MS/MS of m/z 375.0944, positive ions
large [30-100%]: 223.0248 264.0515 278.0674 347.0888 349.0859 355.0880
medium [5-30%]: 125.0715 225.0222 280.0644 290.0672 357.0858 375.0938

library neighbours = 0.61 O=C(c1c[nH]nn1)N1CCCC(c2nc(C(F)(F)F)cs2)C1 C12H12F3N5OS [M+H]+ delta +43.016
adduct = [M+H]+
formula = C14H14ClF3N6O
fragments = 355.0880 C14H14ClF2N6O+, 278.0674 C11H12ClF3N3+, 223.0248 C8H7ClF3N2+
groups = amide; pyridine; piperazine; trifluoromethyl; aryl chloride
smiles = O=C(Cn1ccnn1)N1CCN(c2ncc(C(F)(F)F)cc2Cl)CC1
instrument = Bruker timsTOF Pro 2
collision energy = 20 eV
ccs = 176.2
